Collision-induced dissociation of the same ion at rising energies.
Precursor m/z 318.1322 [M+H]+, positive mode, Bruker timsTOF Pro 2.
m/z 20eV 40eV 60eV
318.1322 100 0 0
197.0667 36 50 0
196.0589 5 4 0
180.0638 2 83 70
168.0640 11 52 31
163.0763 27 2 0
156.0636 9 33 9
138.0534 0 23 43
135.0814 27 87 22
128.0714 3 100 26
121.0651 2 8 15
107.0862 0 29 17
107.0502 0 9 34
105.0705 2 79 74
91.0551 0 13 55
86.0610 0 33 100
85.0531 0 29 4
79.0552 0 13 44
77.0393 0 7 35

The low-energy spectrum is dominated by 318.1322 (C15H19F3NO3+), the high-energy spectrum by 86.0610 (C4H8NO+).
Q: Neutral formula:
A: C15H18F3NO3
Q: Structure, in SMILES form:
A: Cc1cccc(C)c1OCC(=O)N1CCC(O)(C(F)(F)F)C1
Q: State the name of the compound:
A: 2-(2,6-dimethylphenoxy)-1-[3-hydroxy-3-(trifluoromethyl)pyrrolidin-1-yl]ethan-1-one
